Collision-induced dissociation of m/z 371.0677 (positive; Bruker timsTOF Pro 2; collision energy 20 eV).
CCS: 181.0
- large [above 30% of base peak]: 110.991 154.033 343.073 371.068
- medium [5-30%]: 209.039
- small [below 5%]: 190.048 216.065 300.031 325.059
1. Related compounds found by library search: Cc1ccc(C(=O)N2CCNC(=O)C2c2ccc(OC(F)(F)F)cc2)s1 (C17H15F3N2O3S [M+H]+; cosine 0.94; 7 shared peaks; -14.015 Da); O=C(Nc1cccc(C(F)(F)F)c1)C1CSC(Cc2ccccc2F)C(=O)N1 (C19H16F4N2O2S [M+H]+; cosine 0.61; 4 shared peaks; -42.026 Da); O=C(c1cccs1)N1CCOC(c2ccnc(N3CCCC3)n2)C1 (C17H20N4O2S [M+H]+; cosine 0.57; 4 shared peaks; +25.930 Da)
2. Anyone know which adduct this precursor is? [M+H]+
3. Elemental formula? C16H13F3N2O3S
4. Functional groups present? amide, lactam, benzene ring, piperazine, thiophene, trifluoromethyl
5. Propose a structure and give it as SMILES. O=C1NCCN(C(=O)c2cccs2)C1c1ccc(OC(F)(F)F)cc1
